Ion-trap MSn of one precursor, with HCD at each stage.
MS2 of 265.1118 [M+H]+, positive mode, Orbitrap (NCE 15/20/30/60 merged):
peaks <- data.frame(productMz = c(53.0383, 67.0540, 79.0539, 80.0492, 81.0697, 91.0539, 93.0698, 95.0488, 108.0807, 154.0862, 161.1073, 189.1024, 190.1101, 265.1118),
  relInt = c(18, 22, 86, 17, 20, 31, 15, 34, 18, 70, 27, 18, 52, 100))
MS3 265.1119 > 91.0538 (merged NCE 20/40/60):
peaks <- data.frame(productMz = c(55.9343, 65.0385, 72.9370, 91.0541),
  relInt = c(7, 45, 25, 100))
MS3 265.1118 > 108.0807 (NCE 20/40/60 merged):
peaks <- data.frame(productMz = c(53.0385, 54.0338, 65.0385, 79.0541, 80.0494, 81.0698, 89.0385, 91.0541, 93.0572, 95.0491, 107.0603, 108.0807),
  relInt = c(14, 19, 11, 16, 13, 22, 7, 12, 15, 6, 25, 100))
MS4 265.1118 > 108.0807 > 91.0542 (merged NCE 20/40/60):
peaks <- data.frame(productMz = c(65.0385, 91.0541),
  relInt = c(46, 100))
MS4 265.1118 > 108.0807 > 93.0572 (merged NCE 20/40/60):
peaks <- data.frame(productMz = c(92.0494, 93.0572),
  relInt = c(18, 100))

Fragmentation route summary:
C12H17N4OS+ -(C5H7N3OS)-> C7H10N+ -(H3N)-> C7H7+
C12H17N4OS+ -(C5H7N3OS)-> C7H10N+ -(CH3)-> C6H7N+
formula	C12H16N4OS
smiles	CSCc1cn(Cc2noc3c2CCCC3)nn1
